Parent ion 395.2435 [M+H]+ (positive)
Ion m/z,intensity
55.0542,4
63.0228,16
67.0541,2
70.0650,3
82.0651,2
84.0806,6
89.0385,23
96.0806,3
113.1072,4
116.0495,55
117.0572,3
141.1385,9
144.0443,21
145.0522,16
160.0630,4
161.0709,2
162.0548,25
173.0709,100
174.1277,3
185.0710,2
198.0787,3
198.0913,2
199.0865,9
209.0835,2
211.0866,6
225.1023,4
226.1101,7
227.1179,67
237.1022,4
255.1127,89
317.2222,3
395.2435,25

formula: C23H30N4O2
groups: amide, phenol, tertiary amine, benzene ring, pyridine, piperidine, pyrrolidine
smiles: c1cc(O)c2nc(N3CCC(C(=O)N4CCC(N5CCCC5)C4)CC3)ccc2c1
instrument: Orbitrap ID-X, MSn scans merged into one pseudo-MS2
collision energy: NCE 20/40/45/60 merged
